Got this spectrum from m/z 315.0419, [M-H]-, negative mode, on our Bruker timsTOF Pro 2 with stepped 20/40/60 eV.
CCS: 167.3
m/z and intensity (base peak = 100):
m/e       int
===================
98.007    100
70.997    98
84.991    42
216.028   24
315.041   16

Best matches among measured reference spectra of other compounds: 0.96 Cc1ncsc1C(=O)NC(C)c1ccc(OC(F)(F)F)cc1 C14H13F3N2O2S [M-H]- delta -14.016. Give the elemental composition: C13H11F3N2O2S. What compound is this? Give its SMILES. O=C(NCc1ccccc1OC(F)(F)F)c1scnc1C.
